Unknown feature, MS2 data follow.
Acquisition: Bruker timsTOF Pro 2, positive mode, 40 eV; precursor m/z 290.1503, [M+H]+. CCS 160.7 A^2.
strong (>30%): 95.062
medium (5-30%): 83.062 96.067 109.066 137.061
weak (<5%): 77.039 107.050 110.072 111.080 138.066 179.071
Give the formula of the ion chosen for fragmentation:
C15H20N3O3+
Annotated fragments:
179.071 C10H11O3+; 137.061 C8H9O2+; 110.072 C5H8N3+; 109.066 C7H9O+; 95.062 C5H7N2+; 83.062 C4H7N2+
Assign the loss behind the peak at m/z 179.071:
C5H9N3
Predicted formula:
C15H19N3O3
Substructure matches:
amide, methoxy, benzene ring, pyrazole
Output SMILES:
COc1ccc(OCCC(=O)NCc2c[nH]nc2C)cc1
